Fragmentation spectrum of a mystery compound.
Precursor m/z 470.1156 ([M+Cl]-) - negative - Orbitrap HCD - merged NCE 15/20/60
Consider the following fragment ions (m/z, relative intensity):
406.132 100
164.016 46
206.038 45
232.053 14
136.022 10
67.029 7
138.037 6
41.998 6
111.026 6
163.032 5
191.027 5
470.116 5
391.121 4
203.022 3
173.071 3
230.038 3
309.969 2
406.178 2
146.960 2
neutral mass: 435.1477
precursor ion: C21H21ClN7O2S-
fragments: 138.037 C7H8NS-; 136.022 C7H6NS-; 67.029 C3H3N2-
formula: C21H21N7O2S
groups: amide, benzene ring, indole, thiophene
smiles: Cn1c(C(=O)NCCNC(=O)c2c(-n3cnnn3)sc3c2CCC3)cc2ccccc21
